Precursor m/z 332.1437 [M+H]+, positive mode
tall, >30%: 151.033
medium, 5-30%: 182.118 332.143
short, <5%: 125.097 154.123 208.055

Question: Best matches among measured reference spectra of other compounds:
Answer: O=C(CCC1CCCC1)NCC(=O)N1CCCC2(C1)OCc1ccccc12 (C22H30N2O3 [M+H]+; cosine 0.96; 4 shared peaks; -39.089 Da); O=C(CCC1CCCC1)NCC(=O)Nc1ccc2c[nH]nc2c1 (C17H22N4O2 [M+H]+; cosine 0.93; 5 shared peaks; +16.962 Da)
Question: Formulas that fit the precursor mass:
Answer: C17H21N3O2S (+2.9 ppm), C11H21ClF3N5O (-6.8 ppm), C10H18FN9OS (+7.6 ppm); 53 CHNOPSFCl formulas within 10 ppm
Question: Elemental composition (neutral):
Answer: C17H21N3O2S
Question: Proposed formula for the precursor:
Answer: C17H22N3O2S+
Question: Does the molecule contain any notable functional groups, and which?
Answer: amide, benzene ring, thiazole
Question: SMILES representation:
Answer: O=C(CC1CCCCC1)NCC(=O)Nc1nc2ccccc2s1
Question: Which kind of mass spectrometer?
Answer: Bruker timsTOF Pro 2
Question: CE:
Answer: 20 eV
Question: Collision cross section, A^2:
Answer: 182.4
